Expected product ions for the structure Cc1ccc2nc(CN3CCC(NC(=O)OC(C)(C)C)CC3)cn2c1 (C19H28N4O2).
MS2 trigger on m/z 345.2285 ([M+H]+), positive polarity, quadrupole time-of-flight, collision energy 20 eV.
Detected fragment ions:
145.0764|6; 228.1497|8; 245.1770|100; 345.2292|31
